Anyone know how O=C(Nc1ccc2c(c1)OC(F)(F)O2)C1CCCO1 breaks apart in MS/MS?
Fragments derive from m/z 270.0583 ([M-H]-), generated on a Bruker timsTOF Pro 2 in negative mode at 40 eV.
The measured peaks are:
+++ 30-100%	106.0301 [C6H4NO-]; 172.0227 [C7H4F2NO2-]; 78.0354 [C5H4N-]; 176.0347 [C9H6NO3-]; 176.0725 [C10H10NO2-]; 148.0402 [C8H6NO2-]; 270.0581 [C12H10F2NO4-]; 204.0662 [C11H10NO3-]
